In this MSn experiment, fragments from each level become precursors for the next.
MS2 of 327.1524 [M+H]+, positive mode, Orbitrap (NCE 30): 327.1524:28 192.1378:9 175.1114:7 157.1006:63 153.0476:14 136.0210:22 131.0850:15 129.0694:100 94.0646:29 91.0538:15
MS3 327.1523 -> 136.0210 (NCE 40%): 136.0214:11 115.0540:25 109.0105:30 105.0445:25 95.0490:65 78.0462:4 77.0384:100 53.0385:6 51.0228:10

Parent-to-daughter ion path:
C19H23N2OS+ -(C12H17NO)-> C7H6NS+
FORMULA: C19H22N2OS
SMILES: S=C(NCC1(c2ccccc2)CCOCC1)Nc1ccccc1
NAME: 1-phenyl-3-[(4-phenyloxan-4-yl)methyl]thiourea
